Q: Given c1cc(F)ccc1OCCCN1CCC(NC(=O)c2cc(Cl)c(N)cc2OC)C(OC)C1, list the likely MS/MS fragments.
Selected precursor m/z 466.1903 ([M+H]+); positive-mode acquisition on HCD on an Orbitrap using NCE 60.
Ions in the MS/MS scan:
96.0805	11
122.0963	3
140.9976	3
184.0162	100
234.1296	2
